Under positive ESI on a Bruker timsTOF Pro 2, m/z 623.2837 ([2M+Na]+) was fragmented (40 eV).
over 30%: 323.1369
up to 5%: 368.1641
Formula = C17H20N2O3
